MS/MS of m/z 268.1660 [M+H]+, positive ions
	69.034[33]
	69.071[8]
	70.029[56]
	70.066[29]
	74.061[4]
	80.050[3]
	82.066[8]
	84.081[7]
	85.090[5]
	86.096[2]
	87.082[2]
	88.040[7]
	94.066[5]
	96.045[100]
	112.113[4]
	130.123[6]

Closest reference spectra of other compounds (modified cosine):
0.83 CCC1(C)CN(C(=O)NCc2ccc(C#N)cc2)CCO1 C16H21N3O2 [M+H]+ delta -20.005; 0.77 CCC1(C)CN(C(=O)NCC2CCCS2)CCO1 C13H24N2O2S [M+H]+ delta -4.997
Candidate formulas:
C13H21N3O3 (+1.6 ppm), C11H23F2N3S (+2.4 ppm), C11H26NO4P (-4.6 ppm), C8H22ClN7O (+4.8 ppm), C11H18FN7 (-7.7 ppm); 10 CHNOPSFCl formulas within 10 ppm
Molecular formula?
C13H21N3O3
Q: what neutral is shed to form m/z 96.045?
C8H16N2O2
Structure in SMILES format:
O=C(NCc1ncoc1C)N1CCOC(C)(CC)C1
Instrument:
Bruker timsTOF Pro 2
Which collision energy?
60 eV
CCS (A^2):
163.1
